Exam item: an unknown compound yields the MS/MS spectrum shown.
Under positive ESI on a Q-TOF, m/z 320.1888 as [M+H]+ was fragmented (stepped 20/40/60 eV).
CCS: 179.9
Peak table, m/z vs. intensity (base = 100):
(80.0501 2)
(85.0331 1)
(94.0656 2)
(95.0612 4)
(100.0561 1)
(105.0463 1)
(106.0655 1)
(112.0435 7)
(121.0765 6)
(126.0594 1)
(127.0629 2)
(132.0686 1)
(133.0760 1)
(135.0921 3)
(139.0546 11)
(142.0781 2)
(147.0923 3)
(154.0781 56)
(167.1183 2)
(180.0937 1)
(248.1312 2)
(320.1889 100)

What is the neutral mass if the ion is [M+H]+? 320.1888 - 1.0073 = 319.1815 Da.
How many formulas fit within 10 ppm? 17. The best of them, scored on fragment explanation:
C16H22FN5O +2.1 ppm, 100%
C16H25N5S -4.8 ppm, 87%
C19H21N5 +5.7 ppm, 88%
Only C16H22FN5O explains m/z 112.0435, assigning it to C5H5FN2+; C19H21N5 does not.
The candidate C16H22FN5O wins on explained fragment intensity; error +2.1 ppm, RDBE 8.
MS2 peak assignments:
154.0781 C7H9FN3+, loss of C9H14N2O
121.0765 C7H9N2+, loss of C9H14FN3O
112.0435 C5H5FN2+, loss of C11H18N3O
Here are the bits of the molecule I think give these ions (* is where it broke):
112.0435 *Cc1ncnc(*)c1F
The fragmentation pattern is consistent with CCc1ncnc(N2CC(COC)C(c3cnn(C)c3)C2)c1F, formula C16H22FN5O.
